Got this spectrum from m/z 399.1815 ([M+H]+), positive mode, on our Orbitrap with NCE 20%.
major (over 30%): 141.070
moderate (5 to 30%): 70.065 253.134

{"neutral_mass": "398.1743", "formula": "C24H22N4O2", "groups": "urea; benzene ring; pyrrolidine", "smiles": "O=C(NCc1cccc2ccccc12)N1CCC(Oc2cnc3ccccc3n2)C1", "name": "N-[(naphthalen-1-yl)methyl]-3-(quinoxalin-2-yloxy)pyrrolidine-1-carboxamide"}
